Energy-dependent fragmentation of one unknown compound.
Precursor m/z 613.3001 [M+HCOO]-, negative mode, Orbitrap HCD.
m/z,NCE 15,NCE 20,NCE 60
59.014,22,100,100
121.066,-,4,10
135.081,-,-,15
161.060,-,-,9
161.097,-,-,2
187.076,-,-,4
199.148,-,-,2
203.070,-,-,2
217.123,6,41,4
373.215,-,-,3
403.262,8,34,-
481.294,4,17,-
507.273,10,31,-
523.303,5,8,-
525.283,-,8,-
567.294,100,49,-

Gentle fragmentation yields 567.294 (C33H43O8-) as the main ion, while stronger fragmentation makes 59.014 (C2H3O2-) the main ion.
{"formula": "C33H44O8", "smiles": "CC(=O)OC1CC2(C)C(CCC3C4(C)C=CC(=O)C(C)C4C(OC(C)=O)C(=O)C32C)C1=C(CCC=C(C)C)C(=O)O", "name": "helvolic acid"}
